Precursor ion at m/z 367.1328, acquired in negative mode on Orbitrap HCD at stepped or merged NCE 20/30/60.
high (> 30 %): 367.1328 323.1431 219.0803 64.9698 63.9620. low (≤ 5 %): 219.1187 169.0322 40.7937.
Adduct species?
[M-H]-
Which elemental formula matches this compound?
C17H24N2O5S
Any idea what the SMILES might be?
Cc1cc(S(=O)(=O)N2CCC3OCCN(C)C3C2)cc(C(=O)O)c1C
